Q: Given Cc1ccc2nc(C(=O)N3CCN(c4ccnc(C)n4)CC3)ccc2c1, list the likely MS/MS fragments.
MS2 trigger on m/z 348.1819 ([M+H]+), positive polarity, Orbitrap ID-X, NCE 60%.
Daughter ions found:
high (30-100%): m/z 142.0651 [C10H8N+], 160.0756
mid (5-30%): m/z 136.0869 [C7H10N3+], 182.0965, 209.1075 [C14H13N2+]
low (0-5%): m/z 93.0447 [C5H5N2+], 109.0760, 115.0542, 169.0761 [C11H9N2+], 181.0886, 213.1024 [C13H13N2O+], 239.1181 [C15H15N2O+]
